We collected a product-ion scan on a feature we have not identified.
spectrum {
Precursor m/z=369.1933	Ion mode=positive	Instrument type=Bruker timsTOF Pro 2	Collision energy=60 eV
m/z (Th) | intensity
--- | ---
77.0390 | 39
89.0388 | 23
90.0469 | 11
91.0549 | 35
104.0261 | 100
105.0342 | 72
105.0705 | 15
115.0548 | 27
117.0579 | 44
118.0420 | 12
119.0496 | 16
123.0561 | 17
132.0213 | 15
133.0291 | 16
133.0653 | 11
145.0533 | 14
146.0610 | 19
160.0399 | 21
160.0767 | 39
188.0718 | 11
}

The [M+H]+ assignment implies a neutral mass of 369.1933 - 1.0073 = 368.1860 Da.
My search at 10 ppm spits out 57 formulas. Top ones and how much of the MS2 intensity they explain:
C17H25FN4O4 +0.1 ppm, 100%
C18H29N2O4P -1.3 ppm, 100%
C20H24N4O3 +3.2 ppm, 100%
Fragment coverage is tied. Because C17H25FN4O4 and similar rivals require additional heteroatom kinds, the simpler C20H24N4O3 is chosen (+3.2 ppm; RDBE 11).
My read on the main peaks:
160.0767 C10H10NO+, loss of C10H15N3O2
160.0399 C9H6NO2+, loss of C11H19N3O
117.0579 C8H7N+, loss of C12H18N3O3
105.0342 C7H5O+, loss of C13H20N4O2; benzoyl
91.0549 C7H7+, loss of C13H18N4O3
89.0388 C7H5+, loss of C13H20N4O3
77.0390 C6H5+, loss of C14H20N4O3; phenyl
Pretty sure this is N-cyclopropyl-4-[2-(1-ethyl-1H-pyrazol-4-yl)morpholine-4-carbonyl]benzamide, C20H24N4O3, SMILES CCn1cc(C2CN(C(=O)c3ccc(C(=O)NC4CC4)cc3)CCO2)cn1.
